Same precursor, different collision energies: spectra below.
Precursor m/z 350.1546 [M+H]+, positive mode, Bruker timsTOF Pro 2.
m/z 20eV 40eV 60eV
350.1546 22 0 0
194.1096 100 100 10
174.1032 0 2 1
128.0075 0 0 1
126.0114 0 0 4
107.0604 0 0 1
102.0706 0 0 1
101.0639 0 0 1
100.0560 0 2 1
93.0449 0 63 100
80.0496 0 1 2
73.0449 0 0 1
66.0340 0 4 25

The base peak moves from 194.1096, C10H13FN3+, at the lowest energy to 93.0449, C5H5N2+, at the highest.
{"fragments": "194.1096 C10H13FN3+, 93.0449 C5H5N2+, 66.0340 C4H4N+", "formula": "C17H21ClFN5", "smiles": "CN(Cc1ccc(Cl)cn1)CC1CC(F)CN1Cc1cncnc1"}
